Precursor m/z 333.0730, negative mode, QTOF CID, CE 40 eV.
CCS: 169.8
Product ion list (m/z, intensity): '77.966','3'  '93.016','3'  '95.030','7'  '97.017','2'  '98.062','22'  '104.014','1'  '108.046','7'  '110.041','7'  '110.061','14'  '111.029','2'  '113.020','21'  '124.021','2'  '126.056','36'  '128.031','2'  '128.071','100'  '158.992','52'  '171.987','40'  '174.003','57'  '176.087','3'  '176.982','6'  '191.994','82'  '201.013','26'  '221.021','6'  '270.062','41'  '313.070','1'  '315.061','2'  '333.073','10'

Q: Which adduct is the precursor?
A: [M-H]-
Q: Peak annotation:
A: 191.994 C6H4F2NO2S-; 174.003 C6H5FNO2S-; 128.071 C6H10NO2-
Q: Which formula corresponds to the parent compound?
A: C13H16F2N2O4S
Q: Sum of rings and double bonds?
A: 6
Q: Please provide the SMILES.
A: NC(=O)C1(CNS(=O)(=O)c2ccc(F)cc2F)CCOCC1
